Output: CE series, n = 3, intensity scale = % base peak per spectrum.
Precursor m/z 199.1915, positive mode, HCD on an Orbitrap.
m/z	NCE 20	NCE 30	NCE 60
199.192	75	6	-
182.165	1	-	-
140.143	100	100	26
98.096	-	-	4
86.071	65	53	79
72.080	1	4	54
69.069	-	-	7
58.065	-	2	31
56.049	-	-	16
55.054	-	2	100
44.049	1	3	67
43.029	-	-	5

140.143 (C9H18N+) is most intense at low collision energy but is overtaken by 55.054 (C4H7+) at high collision energy.
Adduct: [M+H]+
Formula: C10H22N4
Class: Guanidines
Smiles: NC(N)=NCCN1CCCCCCC1
Name: guanethidine sulfate
